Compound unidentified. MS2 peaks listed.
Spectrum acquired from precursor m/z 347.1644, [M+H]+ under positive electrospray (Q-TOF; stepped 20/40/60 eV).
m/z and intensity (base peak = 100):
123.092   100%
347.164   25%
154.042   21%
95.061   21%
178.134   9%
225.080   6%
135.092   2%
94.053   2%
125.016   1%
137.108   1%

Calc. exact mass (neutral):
346.1560
Annotate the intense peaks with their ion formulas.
154.042 C8H9ClN+; 123.092 C7H11N2+; 95.061 C5H7N2+
What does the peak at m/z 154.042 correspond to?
C8H9ClN+
Q: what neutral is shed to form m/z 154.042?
C10H15N3O
Best-fit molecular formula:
C18H23ClN4O
functional_groups:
amide, tertiary amine, benzene ring, imidazole, aryl chloride
Assigned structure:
CCn1cnc2c1CCN(C(C)C(=O)Nc1cccc(Cl)c1C)C2
